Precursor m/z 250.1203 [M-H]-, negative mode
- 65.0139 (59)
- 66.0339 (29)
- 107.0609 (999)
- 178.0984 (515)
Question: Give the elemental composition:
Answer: C12H17N3O3
Question: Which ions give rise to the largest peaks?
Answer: 178.0984 C9H12N3O-; 107.0609 C6H7N2-; 65.0139 C3HN2-
Question: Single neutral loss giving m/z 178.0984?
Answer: C3H4O2
Question: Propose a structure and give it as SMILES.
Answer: CCN(CCC(=O)O)C(=O)c1cc(C2CC2)[nH]n1
Question: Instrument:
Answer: Bruker timsTOF Pro 2
Question: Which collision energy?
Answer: 40 eV
